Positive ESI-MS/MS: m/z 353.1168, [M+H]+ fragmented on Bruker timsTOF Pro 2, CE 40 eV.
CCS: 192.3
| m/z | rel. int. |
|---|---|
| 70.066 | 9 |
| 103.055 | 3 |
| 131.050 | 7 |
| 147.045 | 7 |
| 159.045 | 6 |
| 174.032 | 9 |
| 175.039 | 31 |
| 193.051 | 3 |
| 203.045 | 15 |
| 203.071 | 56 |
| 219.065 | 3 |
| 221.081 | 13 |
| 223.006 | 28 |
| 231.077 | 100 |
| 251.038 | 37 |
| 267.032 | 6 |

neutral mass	352.1093
precursor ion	C16H21N2O5S+
fragments	251.038 C12H11O4S+; 223.006 C10H7O4S+; 203.071 C12H11O3+; 175.039 C10H7O3+; 159.045 C10H7O2+; 147.045 C9H7O2+; 131.050 C9H7O+; 70.066 C4H8N+
diagnostic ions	70.066 = pyrrolinium (proline/pyrrolidine immonium)
formula	C16H20N2O5S
rdbe	8
groups	ester, secondary amine, sulfonamide, benzene ring, pyrrolidine, furan
smiles	c1c(S(=O)(=O)NC2CCNC2)ccc2oc(C(=O)OCC)c(C)c12
